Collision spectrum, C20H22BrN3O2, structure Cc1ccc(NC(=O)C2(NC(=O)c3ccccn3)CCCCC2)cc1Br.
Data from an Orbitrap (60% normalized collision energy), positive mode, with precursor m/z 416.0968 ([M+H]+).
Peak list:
78.0335 5
79.0538 5
81.0695 45
96.0439 94
105.0443 9
106.0284 4
123.0548 37
124.0388 93
124.0752 6
175.1226 10
185.1068 100
203.1174 98
